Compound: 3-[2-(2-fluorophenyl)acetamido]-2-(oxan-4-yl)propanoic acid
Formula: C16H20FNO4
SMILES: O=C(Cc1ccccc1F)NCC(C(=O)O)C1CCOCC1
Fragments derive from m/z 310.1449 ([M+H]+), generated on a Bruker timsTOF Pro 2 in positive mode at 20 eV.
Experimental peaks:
95.050:412 95.086:84[C7H11+] 97.065:27[C6H9O+] 109.045:50[C7H6F+] 139.076:999 154.067:150[C8H9FNO+] 156.103:134[C8H14NO2+] 166.067:60[C9H9FNO+] 264.141:35[C15H19FNO2+] 292.135:685[C16H19FNO3+]
CCS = 167.5
